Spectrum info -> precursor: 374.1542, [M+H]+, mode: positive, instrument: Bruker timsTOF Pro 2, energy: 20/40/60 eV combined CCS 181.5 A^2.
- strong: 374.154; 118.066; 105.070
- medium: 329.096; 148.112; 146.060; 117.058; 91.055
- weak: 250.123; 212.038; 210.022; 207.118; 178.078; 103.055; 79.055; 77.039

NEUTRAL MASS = 373.1460
FRAGMENTS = 329.096 C17H17N2O3S+, 148.112 C10H14N+, 146.060 C9H8NO+, 118.066 C8H8N+, 117.058 C8H7N+, 105.070 C8H9+, 91.055 C7H7+
DIAGNOSTIC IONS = 91.055 = benzyl/tropylium
FORMULA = C19H23N3O3S
RDBE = 10
GROUPS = lactam; tertiary amine; sulfonamide; benzene ring
SMILES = CN(C)Cc1ccccc1CNS(=O)(=O)c1ccc2c(c1)C(=O)NCC2
